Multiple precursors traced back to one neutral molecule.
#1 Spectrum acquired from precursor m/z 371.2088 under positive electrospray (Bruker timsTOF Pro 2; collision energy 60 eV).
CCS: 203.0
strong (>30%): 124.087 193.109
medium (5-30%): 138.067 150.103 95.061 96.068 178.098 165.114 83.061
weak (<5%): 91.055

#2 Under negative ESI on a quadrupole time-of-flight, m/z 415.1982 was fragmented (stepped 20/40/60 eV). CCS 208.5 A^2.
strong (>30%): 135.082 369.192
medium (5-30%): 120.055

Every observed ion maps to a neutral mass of 370.2015 from 371.2088 as [M+H]+; 370.2000 from 415.1982 as [M+HCOO]-.
What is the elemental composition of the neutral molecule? C20H26N4O3. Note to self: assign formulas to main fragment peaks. from the [M+HCOO]- precursor, 369.192 C20H25N4O3-; 135.082 C9H11O-; 120.055 C6H6N3-. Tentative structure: Cc1cc(N2CCC(NC(=O)COc3cccc(C(C)C)c3)C2=O)n(C)n1.
